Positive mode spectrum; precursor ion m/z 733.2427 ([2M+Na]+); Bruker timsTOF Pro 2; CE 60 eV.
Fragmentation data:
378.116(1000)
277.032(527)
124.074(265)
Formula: C15H16F3N5O2
Precursor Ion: C30H32F6N10NaO4+
